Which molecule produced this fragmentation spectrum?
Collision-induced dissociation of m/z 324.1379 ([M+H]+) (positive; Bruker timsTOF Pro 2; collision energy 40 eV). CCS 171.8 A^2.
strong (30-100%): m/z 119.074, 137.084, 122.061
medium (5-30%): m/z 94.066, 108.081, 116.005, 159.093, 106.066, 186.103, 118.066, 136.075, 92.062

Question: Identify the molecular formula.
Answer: C15H21N3O3S
Question: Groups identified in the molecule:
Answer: alcohol, aniline nitrogen, sulfonamide, benzene ring, imidazole
Question: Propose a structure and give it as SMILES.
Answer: CCC(C)n1cnc(S(=O)(=O)Nc2cc(CO)ccc2C)c1
Question: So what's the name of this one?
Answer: 1-(butan-2-yl)-N-[5-(hydroxymethyl)-2-methylphenyl]-1H-imidazole-4-sulfonamide
